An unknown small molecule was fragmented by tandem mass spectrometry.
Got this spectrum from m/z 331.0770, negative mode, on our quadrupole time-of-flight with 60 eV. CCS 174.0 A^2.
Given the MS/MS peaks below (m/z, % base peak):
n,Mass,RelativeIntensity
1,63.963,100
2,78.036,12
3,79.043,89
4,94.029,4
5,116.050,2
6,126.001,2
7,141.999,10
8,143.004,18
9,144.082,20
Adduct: [M-H]-
Formula: C16H16N2O4S
Smiles: Cn1cc(S(=O)(=O)N2CC3(CC3)c3ccccc32)cc1C(=O)O
